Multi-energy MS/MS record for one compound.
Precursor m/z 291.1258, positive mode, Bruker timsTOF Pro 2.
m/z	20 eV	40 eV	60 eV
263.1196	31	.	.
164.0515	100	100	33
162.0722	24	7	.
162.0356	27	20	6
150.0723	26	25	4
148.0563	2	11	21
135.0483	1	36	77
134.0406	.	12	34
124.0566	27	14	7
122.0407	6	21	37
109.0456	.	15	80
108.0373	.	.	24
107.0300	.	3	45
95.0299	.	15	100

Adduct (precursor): [M+H]+. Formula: C14H15FN4O2. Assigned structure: CC1COCCN1C(=O)c1cn(-c2ccc(F)cc2)nn1.
